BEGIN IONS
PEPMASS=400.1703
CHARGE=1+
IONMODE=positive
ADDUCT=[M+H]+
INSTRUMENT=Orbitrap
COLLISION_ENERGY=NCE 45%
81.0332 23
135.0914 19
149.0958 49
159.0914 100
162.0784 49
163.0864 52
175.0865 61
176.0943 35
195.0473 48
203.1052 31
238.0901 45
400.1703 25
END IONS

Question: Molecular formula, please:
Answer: C21H25N3O3S
Question: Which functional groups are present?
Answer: amide; methoxy; benzene ring; thiophene; pyrazole
Question: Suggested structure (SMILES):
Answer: COc1ccc(CC(=O)NCCn2nc(C)c(-c3ccsc3)c2C)cc1OC
